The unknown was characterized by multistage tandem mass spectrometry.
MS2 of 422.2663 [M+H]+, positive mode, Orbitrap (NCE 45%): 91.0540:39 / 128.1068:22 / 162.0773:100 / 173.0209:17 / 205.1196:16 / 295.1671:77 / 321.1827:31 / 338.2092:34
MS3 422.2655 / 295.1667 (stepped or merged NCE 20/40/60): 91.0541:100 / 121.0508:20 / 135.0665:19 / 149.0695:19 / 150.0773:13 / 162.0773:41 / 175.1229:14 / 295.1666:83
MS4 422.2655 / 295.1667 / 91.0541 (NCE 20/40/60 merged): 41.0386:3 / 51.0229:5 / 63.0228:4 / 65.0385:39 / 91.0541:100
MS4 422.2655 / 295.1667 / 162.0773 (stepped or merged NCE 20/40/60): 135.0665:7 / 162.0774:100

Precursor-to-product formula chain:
C23H32N7O+, minus C7H13NO gives C16H19N6+, minus C9H12N6 gives C7H7+
C23H32N7O+, minus C7H13NO gives C16H19N6+, minus C9H11N gives C7H8N5+
- Chemical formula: C23H31N7O
- Connectivity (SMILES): n1cnc2c(cnn2CCNC(=O)CC(C)C)c1N1CCN(Cc2ccccc2)CC1
